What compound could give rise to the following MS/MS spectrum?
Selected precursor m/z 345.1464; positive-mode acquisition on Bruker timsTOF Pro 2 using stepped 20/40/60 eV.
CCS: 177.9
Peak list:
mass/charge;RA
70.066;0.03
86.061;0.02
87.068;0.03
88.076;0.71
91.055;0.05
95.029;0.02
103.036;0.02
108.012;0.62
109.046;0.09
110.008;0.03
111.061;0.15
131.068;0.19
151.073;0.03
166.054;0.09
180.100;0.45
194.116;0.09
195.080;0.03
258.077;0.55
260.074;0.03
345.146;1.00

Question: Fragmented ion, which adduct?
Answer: [M+H]+
Question: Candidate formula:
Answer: C13H23F3N2O3S
Question: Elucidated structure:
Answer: O=S(=O)(CCNC1CCC(C(F)(F)F)CC1)N1CCOCC1
